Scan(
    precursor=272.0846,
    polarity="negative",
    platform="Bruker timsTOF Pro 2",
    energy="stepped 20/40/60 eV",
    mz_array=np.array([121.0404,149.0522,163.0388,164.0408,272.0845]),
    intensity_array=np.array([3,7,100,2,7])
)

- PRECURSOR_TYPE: [M-H]-
- Formula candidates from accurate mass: C14H12FN3O2 (+1.9 ppm), C12H17FNO3P (-4.1 ppm), C11H16ClF4N (+4.2 ppm), C7H9F2N9O (+7.6 ppm); 27 CHNOPSFCl formulas within 10 ppm
- What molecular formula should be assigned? C14H12FN3O2
- Exercise: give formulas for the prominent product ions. 163.0388 C7H5N3O2-
- Neutral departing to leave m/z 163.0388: C7H6F
- What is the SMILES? Cc1occc1-c1nnc(NCc2ccc(F)cc2)o1
